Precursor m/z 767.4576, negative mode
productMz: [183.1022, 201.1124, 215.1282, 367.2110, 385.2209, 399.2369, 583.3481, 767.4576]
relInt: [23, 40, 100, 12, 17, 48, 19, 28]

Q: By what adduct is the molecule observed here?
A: [M-H]-
Q: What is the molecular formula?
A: C41H68O13
Q: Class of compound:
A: Tetracarboxylic acids and derivatives
Q: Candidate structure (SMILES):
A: CCC(O)CC1CCC(C(C)C(=O)OC(C)CC2CCC(C(C)C(=O)OC(C)CC3CCC(C(C)C(=O)OC(C)CC4CCC(C(C)C(=O)O)O4)O3)O2)O1
Q: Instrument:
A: Orbitrap ID-X
Q: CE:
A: NCE 20
